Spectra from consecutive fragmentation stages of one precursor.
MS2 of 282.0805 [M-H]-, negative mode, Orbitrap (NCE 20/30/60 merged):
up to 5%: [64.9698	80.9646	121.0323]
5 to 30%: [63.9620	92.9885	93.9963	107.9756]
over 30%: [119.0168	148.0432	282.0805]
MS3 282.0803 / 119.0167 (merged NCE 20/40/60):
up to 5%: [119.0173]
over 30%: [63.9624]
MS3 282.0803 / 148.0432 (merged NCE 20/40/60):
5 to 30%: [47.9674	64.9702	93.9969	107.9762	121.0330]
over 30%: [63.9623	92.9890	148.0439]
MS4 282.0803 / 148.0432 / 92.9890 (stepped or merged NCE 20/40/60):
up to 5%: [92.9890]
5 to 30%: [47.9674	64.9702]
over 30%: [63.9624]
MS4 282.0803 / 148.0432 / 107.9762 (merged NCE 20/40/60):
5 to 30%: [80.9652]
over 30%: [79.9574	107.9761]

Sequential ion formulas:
C13H16NO4S-, minus C9H9NO2 gives C4H7O2S-
C13H16NO4S-, minus C8H6O2 gives C5H10NO2S-, minus C4H7 gives CH3NO2S-
Formula	C13H17NO4S
Smiles	CN(Cc1ccc(C(=O)O)cc1)S(=O)(=O)CC1CC1
